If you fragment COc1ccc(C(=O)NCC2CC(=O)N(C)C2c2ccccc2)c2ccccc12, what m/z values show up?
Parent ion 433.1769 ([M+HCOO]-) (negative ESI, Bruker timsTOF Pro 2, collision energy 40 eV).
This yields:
142.0425:26 157.0661:33 170.0370:6 198.0556:100 200.0720:4 229.0982:3 371.1399:7 387.1706:76
Ion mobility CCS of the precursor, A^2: 206.7
